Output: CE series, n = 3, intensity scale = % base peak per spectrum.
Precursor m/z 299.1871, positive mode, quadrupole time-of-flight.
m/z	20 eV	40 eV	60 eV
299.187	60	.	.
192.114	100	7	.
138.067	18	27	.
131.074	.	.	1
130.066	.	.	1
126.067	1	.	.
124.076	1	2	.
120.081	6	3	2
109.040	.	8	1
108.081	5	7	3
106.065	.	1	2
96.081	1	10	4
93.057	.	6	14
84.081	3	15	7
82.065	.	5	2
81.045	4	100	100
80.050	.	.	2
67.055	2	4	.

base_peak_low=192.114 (C10H14N3O+); base_peak_high=81.045 (C4H5N2+)
By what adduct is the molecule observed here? [M+H]+. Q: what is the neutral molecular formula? C17H22N4O. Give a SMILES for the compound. CN(c1ccccc1)C1CCN(C(=O)Cn2cccn2)CC1.
